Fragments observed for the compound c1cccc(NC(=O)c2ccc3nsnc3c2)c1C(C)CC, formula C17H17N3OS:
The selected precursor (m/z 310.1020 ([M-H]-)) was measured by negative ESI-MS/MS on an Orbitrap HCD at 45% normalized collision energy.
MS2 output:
**weak, ≤ 5 %** 107.991
**medium, 5–30 %** 108.986 / 174.092 [C11H12NO-] / 310.101 [C17H16N3OS-]
**strong, > 30 %** 135.002 [C6H3N2S-] / 153.012
